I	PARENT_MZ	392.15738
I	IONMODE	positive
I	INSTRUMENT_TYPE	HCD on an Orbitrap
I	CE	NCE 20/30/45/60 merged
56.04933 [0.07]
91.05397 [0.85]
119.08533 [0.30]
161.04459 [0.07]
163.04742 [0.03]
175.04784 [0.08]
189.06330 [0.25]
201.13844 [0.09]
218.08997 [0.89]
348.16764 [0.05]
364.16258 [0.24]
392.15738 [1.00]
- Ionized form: [M+H]+
- Molecular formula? C20H20F3N3O2
- Suggested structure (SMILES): CCC(C(=O)N1CCN(c2ccnc(C(F)(F)F)c2)C(=O)C1)c1ccccc1
